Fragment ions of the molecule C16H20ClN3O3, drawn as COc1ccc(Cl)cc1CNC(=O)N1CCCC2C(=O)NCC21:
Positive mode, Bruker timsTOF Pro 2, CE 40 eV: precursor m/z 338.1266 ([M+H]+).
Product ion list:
Tall (30-100%): [124.076 [C7H10NO+] 125.016 [C7H6Cl+] 141.103 [C7H13N2O+] 155.026 [C8H8ClO+]]
Medium (5-30%): [96.081 [C6H10N+] 127.031 [C7H8Cl+] 139.087 [C7H11N2O+] 167.082 [C8H11N2O2+]]
CCS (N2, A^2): 182.7
